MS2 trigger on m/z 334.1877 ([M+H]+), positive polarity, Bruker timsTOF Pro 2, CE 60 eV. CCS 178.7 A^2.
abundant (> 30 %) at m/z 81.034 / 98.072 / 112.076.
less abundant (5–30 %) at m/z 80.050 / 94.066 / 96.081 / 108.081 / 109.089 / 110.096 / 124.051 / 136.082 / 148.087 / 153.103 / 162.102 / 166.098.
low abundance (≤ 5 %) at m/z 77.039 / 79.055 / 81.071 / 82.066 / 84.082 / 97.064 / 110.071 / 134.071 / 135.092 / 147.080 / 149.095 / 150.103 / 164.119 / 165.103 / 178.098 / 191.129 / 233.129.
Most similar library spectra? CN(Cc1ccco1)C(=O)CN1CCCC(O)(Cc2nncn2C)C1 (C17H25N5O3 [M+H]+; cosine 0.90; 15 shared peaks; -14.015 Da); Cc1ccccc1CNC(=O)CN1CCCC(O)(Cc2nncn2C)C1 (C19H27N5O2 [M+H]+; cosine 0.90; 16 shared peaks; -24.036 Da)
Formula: C16H23N5O3
Report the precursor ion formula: C16H24N5O3+
Interpreted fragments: 112.076 C6H10NO+; 98.072 C4H8N3+; 81.034 C5H5O+
Structural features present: amide; alcohol; tertiary amine; piperidine; furan
Suggested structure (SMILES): O=C(CN1CCCC(O)(Cc2nncn2C)C1)NCc1ccco1
